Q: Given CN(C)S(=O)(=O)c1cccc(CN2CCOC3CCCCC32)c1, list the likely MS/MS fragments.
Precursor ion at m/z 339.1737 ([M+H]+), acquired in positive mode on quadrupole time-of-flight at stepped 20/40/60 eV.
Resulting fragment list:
strong (>30%): 91.0549 155.0169 339.1744
medium (5-30%): 140.1077 198.0590 241.1002
weak (<5%): 65.0389 98.0609 150.0918
CCS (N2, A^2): 184.3
